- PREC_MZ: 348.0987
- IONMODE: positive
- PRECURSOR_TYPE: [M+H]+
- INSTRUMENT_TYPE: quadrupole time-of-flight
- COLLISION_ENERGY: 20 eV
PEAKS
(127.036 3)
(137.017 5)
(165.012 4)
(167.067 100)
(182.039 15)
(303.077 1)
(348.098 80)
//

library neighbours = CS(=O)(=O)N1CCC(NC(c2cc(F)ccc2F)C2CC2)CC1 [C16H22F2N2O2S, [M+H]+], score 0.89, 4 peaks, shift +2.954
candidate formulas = C12H19ClN5O3P (+0.1 ppm), C13H18ClF4NO3 (+0.8 ppm), C17H15F2N3OS (+3.0 ppm), C11H17F4N3O3S (-3.6 ppm), C20H14FN3S (+6.3 ppm); 88 CHNOPSFCl formulas within 10 ppm
formula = C17H15F2N3OS
groups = amide; benzene ring; imidazole; thiazole; aryl fluoride
name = N-[cyclopropyl(2,5-difluorophenyl)methyl]-2-{imidazo[2,1-b][1,3]thiazol-6-yl}acetamide
smiles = c1c(F)ccc(F)c1C(NC(=O)Cc1cn2ccsc2n1)C1CC1
